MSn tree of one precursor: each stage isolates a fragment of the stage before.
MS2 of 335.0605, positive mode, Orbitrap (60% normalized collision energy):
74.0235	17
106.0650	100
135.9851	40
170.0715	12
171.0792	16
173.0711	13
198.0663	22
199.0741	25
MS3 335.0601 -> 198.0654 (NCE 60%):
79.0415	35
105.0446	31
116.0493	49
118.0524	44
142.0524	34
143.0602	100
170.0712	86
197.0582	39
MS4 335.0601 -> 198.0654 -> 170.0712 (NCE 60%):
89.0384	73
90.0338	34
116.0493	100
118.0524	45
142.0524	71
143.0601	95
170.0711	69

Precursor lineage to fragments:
C17H11N4O2S+ -(C6H3NOS)-> C11H8N3O+ -(CO)-> C10H8N3+
Adduct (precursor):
[M+H]+
What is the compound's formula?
C17H10N4O2S
Best-matching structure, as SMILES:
N#Cc1ccsc1C(=O)Nc1ccc2nc(-c3ccco3)[nH]c2c1
